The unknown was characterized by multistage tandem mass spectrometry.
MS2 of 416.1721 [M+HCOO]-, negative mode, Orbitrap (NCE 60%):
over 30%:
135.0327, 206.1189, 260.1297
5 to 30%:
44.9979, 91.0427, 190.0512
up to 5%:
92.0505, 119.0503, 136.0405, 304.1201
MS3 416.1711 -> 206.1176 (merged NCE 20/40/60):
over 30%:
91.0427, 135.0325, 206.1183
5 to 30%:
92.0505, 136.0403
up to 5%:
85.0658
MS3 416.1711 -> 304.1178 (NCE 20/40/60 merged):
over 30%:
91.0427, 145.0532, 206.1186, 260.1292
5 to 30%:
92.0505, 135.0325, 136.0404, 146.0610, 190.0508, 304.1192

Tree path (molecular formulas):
C22H26NO7- -(C10H10O5)-> C12H16NO2-
Based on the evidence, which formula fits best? C21H25NO5
Which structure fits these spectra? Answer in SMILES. CCCCCOC(=O)c1ccc(NC(=O)C2C3CC4OC(=O)C2C4C3)cc1
